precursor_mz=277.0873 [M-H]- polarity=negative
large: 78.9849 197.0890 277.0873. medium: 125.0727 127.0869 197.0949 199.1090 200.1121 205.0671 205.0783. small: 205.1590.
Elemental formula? C10H18N2O5S
Deduce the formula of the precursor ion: C10H17N2O5S-
Candidate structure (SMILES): OC(=O)CCN(C)C(=O)C1CCCN1S(C)(=O)=O
Instrument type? Bruker timsTOF Pro 2
Which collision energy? 20 eV
CCS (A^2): 169.0
